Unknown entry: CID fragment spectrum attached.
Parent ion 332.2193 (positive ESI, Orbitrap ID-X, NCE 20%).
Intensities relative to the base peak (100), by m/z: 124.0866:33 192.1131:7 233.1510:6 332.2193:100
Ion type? [M+H]+
Deduce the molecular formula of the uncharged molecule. C16H25N7O
SMILES: CCn1nc(C)c(CNCC2CCC(c3nc(C4CC4)n[nH]3)O2)n1
